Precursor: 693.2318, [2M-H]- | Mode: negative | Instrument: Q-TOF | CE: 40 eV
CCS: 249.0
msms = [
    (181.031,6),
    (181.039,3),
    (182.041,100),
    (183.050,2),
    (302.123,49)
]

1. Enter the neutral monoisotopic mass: 347.1191
2. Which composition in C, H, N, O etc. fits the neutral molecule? C18H21NO4S
3. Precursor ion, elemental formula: C36H41N2O8S2-
4. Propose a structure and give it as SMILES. c1cc(C(C)(C)C(=O)O)ccc1S(=O)(=O)N(CC)c1ccccc1
